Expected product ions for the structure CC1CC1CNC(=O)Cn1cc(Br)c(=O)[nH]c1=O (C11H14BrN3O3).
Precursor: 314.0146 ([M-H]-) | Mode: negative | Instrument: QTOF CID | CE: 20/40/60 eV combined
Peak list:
| Ion m/z | Relative | ion |
| ---: | ---: | ---: |
| 78.918 | 597 | Br- |
| 191.082 | 258 |  |
| 227.018 | 375 |  |
| 271.009 | 331 |  |
| 314.014 | 999 | C11H13BrN3O3- |
